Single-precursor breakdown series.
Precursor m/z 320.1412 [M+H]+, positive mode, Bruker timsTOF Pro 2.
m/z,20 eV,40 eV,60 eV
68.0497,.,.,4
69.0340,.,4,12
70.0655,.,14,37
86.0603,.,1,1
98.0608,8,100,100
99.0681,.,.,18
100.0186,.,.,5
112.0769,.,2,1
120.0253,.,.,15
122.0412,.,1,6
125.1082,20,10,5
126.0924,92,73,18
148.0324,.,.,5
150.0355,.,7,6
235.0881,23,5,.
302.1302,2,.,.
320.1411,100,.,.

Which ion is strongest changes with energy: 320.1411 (C16H19FN3O3+) at the low end, 98.0608 (C5H8NO+) at the high end.
{"formula": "C16H18FN3O3", "smiles": "N#Cc1ccc(OCC(=O)NCCCN2CCCC2=O)cc1F"}
